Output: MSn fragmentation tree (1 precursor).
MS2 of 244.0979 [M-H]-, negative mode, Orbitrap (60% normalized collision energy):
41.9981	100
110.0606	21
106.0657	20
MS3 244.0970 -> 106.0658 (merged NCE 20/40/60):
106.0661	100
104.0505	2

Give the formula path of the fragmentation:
C14H14NO3- -(C7H6O3)-> C7H8N-
Formula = C14H15NO3
Smiles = Cc1ccc(NC(=O)C2CC=CC2)cc1C(=O)O
